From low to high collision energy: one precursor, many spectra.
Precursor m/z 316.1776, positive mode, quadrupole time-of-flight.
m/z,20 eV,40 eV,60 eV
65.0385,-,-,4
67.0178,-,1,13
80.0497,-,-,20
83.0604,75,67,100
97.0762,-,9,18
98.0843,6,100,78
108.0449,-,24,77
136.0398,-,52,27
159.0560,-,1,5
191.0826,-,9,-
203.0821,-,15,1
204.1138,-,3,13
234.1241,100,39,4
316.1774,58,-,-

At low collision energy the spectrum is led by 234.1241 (C12H16N3O2+); at high energy, 83.0604 (C4H7N2+) takes over.
Which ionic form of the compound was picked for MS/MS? [M+H]+
Fragment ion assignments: 234.1241 C12H16N3O2+; 204.1138 C11H14N3O+; 203.0821 C11H11N2O2+; 136.0398 C7H6NO2+; 108.0449 C6H6NO+; 98.0843 C5H10N2+; 97.0762 C5H9N2+; 83.0604 C4H7N2+
State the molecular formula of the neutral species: C16H21N5O2
What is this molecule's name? 6-methyl-4-[4-methyl-3-(1-methyl-1H-imidazol-2-yl)piperazine-1-carbonyl]pyridin-2-ol
Inferred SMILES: Cc1cc(C(=O)N2CCN(C)C(c3nccn3C)C2)cc(O)n1
